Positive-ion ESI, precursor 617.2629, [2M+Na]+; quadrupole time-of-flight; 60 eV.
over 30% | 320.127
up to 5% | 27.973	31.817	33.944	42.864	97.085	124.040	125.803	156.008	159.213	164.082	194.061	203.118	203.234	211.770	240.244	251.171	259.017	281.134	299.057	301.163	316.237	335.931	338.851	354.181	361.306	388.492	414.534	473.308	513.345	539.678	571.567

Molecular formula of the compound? C18H19NO3. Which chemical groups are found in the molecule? carboxylic acid; amide; benzene ring; pyrrolidine. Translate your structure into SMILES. CC1(C(=O)O)CCN(C(=O)Cc2cccc3ccccc23)C1.
